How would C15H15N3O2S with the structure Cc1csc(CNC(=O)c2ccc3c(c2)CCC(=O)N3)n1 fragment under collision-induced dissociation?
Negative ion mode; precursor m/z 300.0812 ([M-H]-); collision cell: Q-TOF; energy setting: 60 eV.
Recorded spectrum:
m/z (Th),Rel. Int. [%],label
70.996,13,
98.007,45,C4H4NS-
116.052,9,C8H6N-
131.038,4,C8H5NO-
144.046,37,C9H6NO-
145.054,100,C9H7NO-
169.041,8,C10H5N2O-
171.056,8,C10H7N2O-
222.067,2,
